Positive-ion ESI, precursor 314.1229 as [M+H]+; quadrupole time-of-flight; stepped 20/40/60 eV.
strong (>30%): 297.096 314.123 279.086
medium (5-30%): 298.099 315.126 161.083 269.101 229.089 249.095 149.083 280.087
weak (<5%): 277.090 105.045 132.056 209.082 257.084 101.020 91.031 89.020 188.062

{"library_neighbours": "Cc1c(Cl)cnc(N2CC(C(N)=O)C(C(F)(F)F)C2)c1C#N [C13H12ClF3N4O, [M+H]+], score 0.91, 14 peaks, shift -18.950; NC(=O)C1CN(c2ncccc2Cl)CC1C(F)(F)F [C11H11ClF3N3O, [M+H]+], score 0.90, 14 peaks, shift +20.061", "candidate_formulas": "C13H14F3N5O (+1.8 ppm), C14H23Cl2F2N (-6.2 ppm), C12H24FNO3S2 (-8.1 ppm), C9H21Cl2N7O (-9.1 ppm); 37 CHNOPSFCl formulas within 10 ppm", "formula": "C13H14F3N5O", "neutral_losses": "H3N (ammonia) to 297.096; CH3NO (formamide (or NH3 + CO)) to 269.101", "groups": "amide; nitrile; pyrrolidine; trifluoromethyl", "smiles": "Cc1nnc(N2CC(C(N)=O)C(C(F)(F)F)C2)c(C#N)c1C"}
